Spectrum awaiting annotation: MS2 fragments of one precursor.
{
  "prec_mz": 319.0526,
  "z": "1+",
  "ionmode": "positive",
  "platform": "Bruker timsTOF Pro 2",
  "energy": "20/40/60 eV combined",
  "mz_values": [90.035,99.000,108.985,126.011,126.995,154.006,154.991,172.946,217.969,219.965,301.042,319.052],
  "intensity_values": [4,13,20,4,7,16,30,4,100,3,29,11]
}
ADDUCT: [M+H]+
FORMULA: C12H15ClN2O4S
RDBE: 6
GROUPS: amide, alcohol, sulfonamide, benzene ring, pyrrolidine, aryl chloride
SMILES: NS(=O)(=O)c1ccc(C(=O)N2CCC(C)(O)C2)cc1Cl
NAME: 2-chloro-4-(3-hydroxy-3-methylpyrrolidine-1-carbonyl)benzene-1-sulfonamide
